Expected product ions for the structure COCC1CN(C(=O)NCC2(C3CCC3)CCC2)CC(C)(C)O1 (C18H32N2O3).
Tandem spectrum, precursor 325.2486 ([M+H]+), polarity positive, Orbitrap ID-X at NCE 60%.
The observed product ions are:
strong (>30%): 128.1064 86.0962 84.0804 57.0696
medium (5-30%): 81.0696 55.0541 45.0333
